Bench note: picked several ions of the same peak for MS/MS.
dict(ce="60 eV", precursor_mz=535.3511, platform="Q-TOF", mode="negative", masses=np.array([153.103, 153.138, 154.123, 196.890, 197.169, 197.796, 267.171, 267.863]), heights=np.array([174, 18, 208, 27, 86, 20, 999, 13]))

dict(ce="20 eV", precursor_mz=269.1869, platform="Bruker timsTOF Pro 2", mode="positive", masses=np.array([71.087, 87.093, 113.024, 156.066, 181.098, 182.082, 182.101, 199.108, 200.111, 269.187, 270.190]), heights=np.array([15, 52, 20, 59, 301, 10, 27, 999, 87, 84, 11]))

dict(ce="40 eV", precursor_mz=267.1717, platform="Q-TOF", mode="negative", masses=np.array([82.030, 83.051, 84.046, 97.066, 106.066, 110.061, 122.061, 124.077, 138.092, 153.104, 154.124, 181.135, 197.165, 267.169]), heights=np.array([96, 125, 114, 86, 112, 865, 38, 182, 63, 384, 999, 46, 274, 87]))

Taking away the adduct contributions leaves 268.1792 from 535.3511 as [2M-H]-, 268.1796 from 269.1869 as [M+H]+, 268.1790 from 267.1717 as [M-H]-.
{"formula": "C14H24N2O3", "fragments": "from the [M-H]- precursor, 197.165 C11H21N2O-; 154.124 C9H16NO-; 153.104 C8H13N2O-; 124.077 C7H10NO-; 110.061 C6H8NO-", "smiles": "CCC(C)(C)N1CCN(C(=O)C2CC2C(=O)O)CC1"}
